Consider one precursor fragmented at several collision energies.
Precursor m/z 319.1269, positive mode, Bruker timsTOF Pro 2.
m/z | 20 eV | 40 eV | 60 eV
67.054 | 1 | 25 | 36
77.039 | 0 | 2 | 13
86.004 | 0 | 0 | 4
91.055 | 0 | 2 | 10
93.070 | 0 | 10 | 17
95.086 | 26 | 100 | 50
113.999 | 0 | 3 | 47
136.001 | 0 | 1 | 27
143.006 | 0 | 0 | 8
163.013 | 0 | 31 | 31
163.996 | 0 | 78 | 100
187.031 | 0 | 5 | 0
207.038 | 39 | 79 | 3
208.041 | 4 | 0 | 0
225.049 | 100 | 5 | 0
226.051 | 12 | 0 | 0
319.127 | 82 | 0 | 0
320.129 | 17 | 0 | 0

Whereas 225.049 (C7H8F3N2O3+) is the most intense fragment under gentle conditions, 163.996 (C5HF3NO2+) prevails under harsh ones.
- Name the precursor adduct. [M+H]+
- Major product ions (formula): 225.049 C7H8F3N2O3+, 207.038 C7H6F3N2O2+, 163.996 C5HF3NO2+, 136.001 C4HF3NO+, 95.086 C7H11+, 93.070 C7H9+, 77.039 C6H5+, 67.054 C5H7+
- From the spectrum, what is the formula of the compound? C14H17F3N2O3
- Assigned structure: O=C(c1ncoc1C(F)(F)F)N1CCOC2(CCCCC2)C1
